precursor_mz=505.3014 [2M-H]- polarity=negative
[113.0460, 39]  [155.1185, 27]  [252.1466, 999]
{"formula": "C11H19N5O2", "precursor_ion": "C22H37N10O4-", "rdbe": "5", "smiles": "CC1(N)CCCCC1C(=O)NCc1n[nH]c(=O)[nH]1", "name": "2-amino-2-methyl-N-[(5-oxo-4,5-dihydro-1H-1,2,4-triazol-3-yl)methyl]cyclohexane-1-carboxamide", "instrument": "Bruker timsTOF Pro 2", "collision_energy": "stepped 20/40/60 eV", "ccs": "224.0"}
